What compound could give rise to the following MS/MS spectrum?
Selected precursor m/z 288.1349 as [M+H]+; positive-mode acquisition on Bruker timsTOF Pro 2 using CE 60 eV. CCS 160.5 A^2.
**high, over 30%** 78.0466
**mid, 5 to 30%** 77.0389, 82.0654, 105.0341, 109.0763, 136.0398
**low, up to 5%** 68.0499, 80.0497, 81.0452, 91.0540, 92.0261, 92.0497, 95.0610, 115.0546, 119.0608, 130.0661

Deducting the [M+H]+ adduct from the precursor gives 288.1349 - 1.0073 = 287.1276 Da.
Candidates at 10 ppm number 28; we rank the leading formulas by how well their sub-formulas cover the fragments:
C15H17N3O3 +2.2 ppm, 100%
C9H18N7O2P +5.8 ppm, 100%
C8H14FN9O2 +7.6 ppm, 100%
C8H17N9OS -0.2 ppm, 97%
C12H18FN3O4 -1.8 ppm, 97%
Parsimony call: C15H17N3O3 (+2.2 ppm, RDBE 9) beats C9H18N7O2P, which covers the fragments equally but needs more heteroatom kinds.
Formulas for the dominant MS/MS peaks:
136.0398 C7H6NO2+, loss of C8H12N2O
119.0608 C7H7N2+, loss of C8H11NO3
109.0763 C6H9N2+, loss of C9H9NO3
105.0341 C7H5O+, loss of C8H13N3O2
95.0610 C5H7N2+, loss of C10H11NO3
82.0654 C5H8N+, loss of C10H10N2O3
78.0466 C6H6+, loss of C9H12N3O3
77.0389 C6H5+, loss of C9H13N3O3; phenyl
Match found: C15H17N3O3 / c1ccc(CN(Cc2cc(C)on2)C2CC2)c([N+](=O)[O-])c1
